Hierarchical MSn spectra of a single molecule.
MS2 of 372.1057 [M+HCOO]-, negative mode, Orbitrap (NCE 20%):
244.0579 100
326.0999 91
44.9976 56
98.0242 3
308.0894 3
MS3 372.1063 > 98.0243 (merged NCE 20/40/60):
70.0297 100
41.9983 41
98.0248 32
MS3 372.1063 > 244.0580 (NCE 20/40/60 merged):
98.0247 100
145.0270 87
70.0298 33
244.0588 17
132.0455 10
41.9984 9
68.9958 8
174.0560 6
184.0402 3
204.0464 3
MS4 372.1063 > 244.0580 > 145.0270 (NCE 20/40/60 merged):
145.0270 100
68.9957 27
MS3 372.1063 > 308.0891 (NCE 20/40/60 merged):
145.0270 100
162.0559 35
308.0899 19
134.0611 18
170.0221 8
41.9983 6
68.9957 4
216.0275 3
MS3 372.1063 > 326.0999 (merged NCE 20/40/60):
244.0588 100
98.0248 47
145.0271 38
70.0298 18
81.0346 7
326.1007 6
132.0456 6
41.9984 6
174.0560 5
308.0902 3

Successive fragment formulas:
C17H17F3NO5- -(C13H13F3O3)-> C4H4NO2-
C17H17F3NO5- -(C3H9FO4)-> C14H8F2NO-
C17H17F3NO5- -(CH4O3)-> C16H13F3NO2-
C17H17F3NO5- -(CH2O2)-> C16H15F3NO3-
1. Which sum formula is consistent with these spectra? C16H16F3NO3
2. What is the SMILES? CC(O)(CNC(=O)c1ccccc1C(F)(F)F)Cc1ccco1
